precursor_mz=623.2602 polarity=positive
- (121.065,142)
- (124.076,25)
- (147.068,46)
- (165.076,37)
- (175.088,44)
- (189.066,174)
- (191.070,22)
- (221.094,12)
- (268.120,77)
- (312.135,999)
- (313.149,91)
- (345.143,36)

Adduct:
[2M+H]+
Determine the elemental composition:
C17H17N3O3
Write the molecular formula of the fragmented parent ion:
C34H35N6O6+
Annotated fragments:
312.135 C17H18N3O3+; 189.066 C10H9N2O2+; 121.065 C8H9O+
Predicted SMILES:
c1c(Cc2noc(-c3noc4c3CCCC4)n2)cccc1OC
Which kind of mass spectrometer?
Bruker timsTOF Pro 2
Energy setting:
20/40/60 eV combined
CCS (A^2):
230.9
